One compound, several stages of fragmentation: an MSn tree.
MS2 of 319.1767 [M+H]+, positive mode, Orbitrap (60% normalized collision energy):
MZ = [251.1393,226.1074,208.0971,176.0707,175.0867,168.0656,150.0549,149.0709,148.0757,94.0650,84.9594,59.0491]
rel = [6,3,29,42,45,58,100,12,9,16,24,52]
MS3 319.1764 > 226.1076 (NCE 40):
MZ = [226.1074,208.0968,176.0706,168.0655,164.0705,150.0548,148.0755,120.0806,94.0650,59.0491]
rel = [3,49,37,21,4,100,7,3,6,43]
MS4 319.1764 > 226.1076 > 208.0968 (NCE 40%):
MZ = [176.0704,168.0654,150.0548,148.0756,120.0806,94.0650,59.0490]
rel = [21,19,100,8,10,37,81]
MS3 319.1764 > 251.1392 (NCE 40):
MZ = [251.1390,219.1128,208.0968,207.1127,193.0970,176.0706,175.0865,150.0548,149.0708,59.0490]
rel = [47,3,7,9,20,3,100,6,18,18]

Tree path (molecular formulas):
C16H23N4O3+ -(C3H4N2)-> C13H19N2O3+
{"formula": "C16H22N4O3", "smiles": "COCCn1c(C)cc(C)c(C(=O)NCCn2cccn2)c1=O", "name": "1-(2-methoxyethyl)-4,6-dimethyl-2-oxo-N-[2-(1H-pyrazol-1-yl)ethyl]-1,2-dihydro-3-pyridinecarboxamide"}
